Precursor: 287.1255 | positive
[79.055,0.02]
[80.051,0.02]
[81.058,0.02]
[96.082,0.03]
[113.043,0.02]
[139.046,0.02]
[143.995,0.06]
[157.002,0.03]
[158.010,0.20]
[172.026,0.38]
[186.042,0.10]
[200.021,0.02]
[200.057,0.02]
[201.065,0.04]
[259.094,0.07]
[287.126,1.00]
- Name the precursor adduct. [M+H]+
- What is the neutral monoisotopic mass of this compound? 286.1174
- Which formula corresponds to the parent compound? C13H22N2OS2
- Give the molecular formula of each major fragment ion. 186.042 C8H12NS2+; 172.026 C7H10NS2+; 158.010 C6H8NS2+
- Rings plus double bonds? 4
- Propose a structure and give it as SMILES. s1c(SCC)nc(C)c1C(CC)C(=O)N(C)CC
- Proper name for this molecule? N-ethyl-2-[2-(ethylsulfanyl)-4-methyl-1,3-thiazol-5-yl]-N-methylbutanamide
- Instrument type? Bruker timsTOF Pro 2
- Collision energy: 20/40/60 eV combined
- Collision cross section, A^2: 168.0
